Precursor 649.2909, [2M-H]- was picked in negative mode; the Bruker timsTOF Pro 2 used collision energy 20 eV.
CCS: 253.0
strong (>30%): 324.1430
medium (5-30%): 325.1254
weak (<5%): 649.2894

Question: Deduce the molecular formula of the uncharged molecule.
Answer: C17H21F2NO3
